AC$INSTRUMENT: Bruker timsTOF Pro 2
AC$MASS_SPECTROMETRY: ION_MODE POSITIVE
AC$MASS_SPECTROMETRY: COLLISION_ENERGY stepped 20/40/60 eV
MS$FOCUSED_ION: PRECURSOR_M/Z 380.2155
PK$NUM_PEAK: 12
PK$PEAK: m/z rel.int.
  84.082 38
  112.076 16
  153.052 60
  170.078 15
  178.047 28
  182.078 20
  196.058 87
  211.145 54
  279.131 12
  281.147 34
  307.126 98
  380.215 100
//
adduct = [M+H]+
formula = C20H27F2N3O2
fragments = 307.126 C16H17F2N2O2+, 281.147 C15H19F2N2O+, 211.145 C11H19N2O2+, 196.058 C10H8F2NO+, 182.078 C10H10F2N+, 178.047 C10H6F2N+, 153.052 C9H7F2+, 84.082 C5H10N+
diagnostic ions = 84.082 = tetrahydropyridinium (piperidine type)
smiles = CC(C)CNC(=O)N1CCCC(C(=O)N2CCc3c(F)cc(F)cc3C2)C1
